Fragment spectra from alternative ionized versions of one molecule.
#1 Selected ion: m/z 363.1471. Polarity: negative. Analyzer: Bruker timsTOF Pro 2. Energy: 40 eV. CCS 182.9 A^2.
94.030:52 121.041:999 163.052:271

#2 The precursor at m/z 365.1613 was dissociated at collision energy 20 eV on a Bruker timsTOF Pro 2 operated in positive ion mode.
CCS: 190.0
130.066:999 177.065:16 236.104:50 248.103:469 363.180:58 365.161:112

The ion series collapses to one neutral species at 364.1544 from 363.1471 as [M-H]-; 364.1540 from 365.1613 as [M+H]+.
- Chemical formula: C20H20N4O3
- Which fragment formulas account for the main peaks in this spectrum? from the [M+H]+ precursor, 248.103 C12H14N3O3+, 236.104 C11H14N3O3+, 130.066 C9H8N+
- Structure, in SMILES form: N(CC)(Cc1ccc2[nH]ccc2c1)C(=O)Nc1ccc2c(c1)NC(=O)CO2
